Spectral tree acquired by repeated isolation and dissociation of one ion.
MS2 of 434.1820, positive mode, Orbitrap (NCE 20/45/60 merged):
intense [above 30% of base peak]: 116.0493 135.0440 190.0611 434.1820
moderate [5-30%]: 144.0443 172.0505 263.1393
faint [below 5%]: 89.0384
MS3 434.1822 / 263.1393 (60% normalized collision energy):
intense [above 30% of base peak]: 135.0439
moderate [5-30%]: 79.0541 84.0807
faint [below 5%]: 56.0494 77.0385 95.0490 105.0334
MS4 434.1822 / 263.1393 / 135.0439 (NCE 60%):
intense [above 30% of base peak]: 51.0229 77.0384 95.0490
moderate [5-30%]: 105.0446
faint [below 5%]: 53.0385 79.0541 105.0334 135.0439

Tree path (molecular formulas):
C23H24N5O4+, minus C9H5N3O gives C14H19N2O3+, minus C6H12N2O gives C8H7O2+
- Adduct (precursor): [M+H]+
- Molecular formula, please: C23H23N5O4
- Assigned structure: O=C(NCc1ccc2c(c1)OCO2)C1CCCN(C(=O)c2cc(-c3ccncc3)n[nH]2)C1
- What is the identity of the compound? N-[(2H-1,3-BENZODIOXOL-5-YL)METHYL]-1-[5-(PYRIDIN-4-YL)-1H-PYRAZOLE-3-CARBONYL]PIPERIDINE-3-CARBOXAMIDE
